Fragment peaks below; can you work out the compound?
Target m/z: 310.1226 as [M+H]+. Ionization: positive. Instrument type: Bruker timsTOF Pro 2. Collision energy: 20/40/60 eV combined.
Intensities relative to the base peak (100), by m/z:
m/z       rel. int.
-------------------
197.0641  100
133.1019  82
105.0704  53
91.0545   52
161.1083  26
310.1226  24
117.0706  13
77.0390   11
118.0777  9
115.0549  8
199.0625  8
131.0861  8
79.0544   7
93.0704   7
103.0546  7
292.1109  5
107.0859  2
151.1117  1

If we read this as [M+H]+, the neutral should be 310.1226 - 1.0073 = 309.1153 Da.
10 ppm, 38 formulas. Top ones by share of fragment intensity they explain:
C12H13F2N7O +1.2 ppm, 100%
C14H19N3O3S +2.0 ppm, 100%
C10H18F2N5O2P -4.2 ppm, 99%
C15H12FN7 +4.9 ppm, 97%
C8H20N7O2PS +5.3 ppm, 100%
Explained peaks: C14H19N3O3S ties C12H13F2N7O. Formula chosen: C14H19N3O3S (+2.0 ppm, RDBE 7).
Fragments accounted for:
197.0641 C10H13O2S+, loss of C4H7N3O
133.1019 C10H13+, loss of C4H7N3O3S
118.0777 C9H10+, loss of C5H10N3O3S
117.0706 C9H9+, loss of C5H11N3O3S
77.0390 C6H5+, loss of C8H15N3O3S; phenyl
Here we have 4-tert-butyl-N-[(3-methyl-1,2,4-oxadiazol-5-yl)methyl]benzene-1-sulfonamide, C14H19N3O3S, whose SMILES is Cc1noc(CNS(=O)(=O)c2ccc(C(C)(C)C)cc2)n1.
